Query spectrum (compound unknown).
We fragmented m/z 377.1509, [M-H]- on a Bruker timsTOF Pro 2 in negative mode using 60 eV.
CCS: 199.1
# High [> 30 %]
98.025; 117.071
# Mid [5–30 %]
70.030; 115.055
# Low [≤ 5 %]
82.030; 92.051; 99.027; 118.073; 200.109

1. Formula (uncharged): C22H22N2O4
2. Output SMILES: O=C(O)C1CN(C(=O)C2CC(=O)N(c3ccccc3)C2)CC1c1ccccc1
3. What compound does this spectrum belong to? (3S,4R)-1-(5-oxo-1-phenylpyrrolidine-3-carbonyl)-4-phenylpyrrolidine-3-carboxylic acid
